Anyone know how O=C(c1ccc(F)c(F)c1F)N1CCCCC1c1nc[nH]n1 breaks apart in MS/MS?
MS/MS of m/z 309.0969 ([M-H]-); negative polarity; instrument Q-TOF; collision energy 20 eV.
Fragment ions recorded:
242.0729:25 262.0798:5 269.0838:11 289.0900:100
CCS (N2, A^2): 174.5
